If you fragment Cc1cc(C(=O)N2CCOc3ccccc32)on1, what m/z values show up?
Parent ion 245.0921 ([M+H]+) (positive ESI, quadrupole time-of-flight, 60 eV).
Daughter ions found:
65.039;10 [C5H5+] 77.039;34 [C6H5+] 79.054;18 [C6H7+] 80.049;5 [C5H6N+] 82.029;47 [C4H4NO+]
91.055;6 [C7H7+] 92.050;10 [C6H6N+] 93.034;26 [C6H5O+] 104.050;6 [C7H6N+] 106.065;25 [C7H8N+]
107.051;5 [C7H7O+] 118.066;4 [C8H8N+] 120.045;100 [C7H6NO+] 134.061;22 [C8H8NO+] 135.069;8 [C8H9NO+]
CCS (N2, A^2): 150.3
